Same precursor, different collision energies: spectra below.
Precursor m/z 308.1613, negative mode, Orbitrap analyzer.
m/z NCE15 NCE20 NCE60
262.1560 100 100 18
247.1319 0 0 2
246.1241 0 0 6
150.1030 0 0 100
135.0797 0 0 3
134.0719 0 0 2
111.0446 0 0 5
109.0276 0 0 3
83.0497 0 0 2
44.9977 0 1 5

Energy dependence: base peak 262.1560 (C14H20N3O2-) at low CE -> 150.1030 (C8H12N3-) at high CE.
Question: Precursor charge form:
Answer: [M+HCOO]-
Question: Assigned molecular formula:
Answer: C14H21N3O2
Question: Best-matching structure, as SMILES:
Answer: c1(C(C)(C)C)ncc(NC(=O)C2CCOCC2)cn1
